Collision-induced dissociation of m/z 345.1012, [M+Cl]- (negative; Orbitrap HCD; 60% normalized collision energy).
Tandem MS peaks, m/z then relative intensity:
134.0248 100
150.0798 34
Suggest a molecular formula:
C18H18N2O3
For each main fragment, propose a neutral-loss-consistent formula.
134.0248 C7H4NO2-
Resolved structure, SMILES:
Cc1cc(C)cc(NC(=O)CCn2c(=O)oc3ccccc32)c1
